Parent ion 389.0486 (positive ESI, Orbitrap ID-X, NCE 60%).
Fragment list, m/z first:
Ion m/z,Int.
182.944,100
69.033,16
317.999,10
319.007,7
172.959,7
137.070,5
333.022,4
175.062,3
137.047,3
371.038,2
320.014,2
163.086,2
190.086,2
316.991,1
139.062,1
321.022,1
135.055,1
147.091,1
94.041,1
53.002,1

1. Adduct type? [M+H]+
2. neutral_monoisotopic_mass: 388.0423
3. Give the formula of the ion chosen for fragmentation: C18H18BrN2O3+
4. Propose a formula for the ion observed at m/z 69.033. C4H5O+
5. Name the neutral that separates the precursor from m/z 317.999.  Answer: C4H7O
6. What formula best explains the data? C18H17BrN2O3
7. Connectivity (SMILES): COc1cc(NC(=O)c2cccc(Br)c2)ccc1N1CCCC1=O
